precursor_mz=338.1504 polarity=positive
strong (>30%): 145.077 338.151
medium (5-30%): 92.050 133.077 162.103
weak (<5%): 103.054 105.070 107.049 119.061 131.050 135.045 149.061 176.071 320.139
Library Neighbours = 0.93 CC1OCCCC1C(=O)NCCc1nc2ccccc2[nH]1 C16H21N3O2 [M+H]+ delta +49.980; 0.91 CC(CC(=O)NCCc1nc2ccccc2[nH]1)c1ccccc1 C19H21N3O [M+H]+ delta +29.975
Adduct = [M+H]+
Formula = C19H19N3O3
Smiles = O=C(CCc1ccc(C(=O)O)cc1)NCCc1nc2ccccc2[nH]1
Name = 4-(2-{[2-(1H-1,3-benzodiazol-2-yl)ethyl]carbamoyl}ethyl)benzoic acid
Instrument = Bruker timsTOF Pro 2
Collision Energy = stepped 20/40/60 eV
Ccs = 168.2
